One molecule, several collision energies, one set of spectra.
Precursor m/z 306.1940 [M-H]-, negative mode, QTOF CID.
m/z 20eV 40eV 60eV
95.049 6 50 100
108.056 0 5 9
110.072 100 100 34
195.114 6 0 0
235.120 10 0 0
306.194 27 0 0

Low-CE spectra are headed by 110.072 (C5H8N3-); high-CE spectra are headed by 95.049 (C6H7O-).
1. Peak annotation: 110.072 C5H8N3-; 95.049 C6H7O-
2. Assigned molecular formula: C15H25N5O2
3. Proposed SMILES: c1(NC(=O)NC(C(=O)N2CCCC2)C(C)C)cc(C)nn1C
4. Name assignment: 3-(1,3-dimethyl-1H-pyrazol-5-yl)-1-[(2S)-3-methyl-1-oxo-1-(pyrrolidin-1-yl)butan-2-yl]urea
